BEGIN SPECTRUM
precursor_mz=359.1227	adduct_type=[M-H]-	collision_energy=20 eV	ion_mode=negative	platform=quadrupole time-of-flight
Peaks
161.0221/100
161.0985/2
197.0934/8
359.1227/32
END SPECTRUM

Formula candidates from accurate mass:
C16H19F3N2O4 (+0.8 ppm), C20H25O2PS (-3.6 ppm), C15H21FN2O7 (-9.2 ppm); 95 CHNOPSFCl formulas within 10 ppm
What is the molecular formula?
C16H19F3N2O4
What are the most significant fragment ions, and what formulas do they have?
197.0934 C9H13N2O3-, 161.0221 C7H4F3O-
Structure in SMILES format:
O=C(CN1CCCC1C(=O)O)NCCOc1ccc(C(F)(F)F)cc1
Name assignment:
1-[({2-[4-(trifluoromethyl)phenoxy]ethyl}carbamoyl)methyl]pyrrolidine-2-carboxylic acid
